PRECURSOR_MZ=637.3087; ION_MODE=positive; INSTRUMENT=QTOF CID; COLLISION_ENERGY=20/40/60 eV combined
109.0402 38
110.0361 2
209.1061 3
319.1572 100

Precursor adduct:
[2M+H]+
What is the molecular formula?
C16H19FN4O2
What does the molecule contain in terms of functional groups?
amide, methoxy, aniline nitrogen, benzene ring, piperazine, pyrazole, aryl fluoride
Compound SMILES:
COc1ccc(F)c(N2CCN(C(=O)c3cnn(C)c3)CC2)c1
State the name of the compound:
1-(2-fluoro-5-methoxyphenyl)-4-(1-methyl-1H-pyrazole-4-carbonyl)piperazine
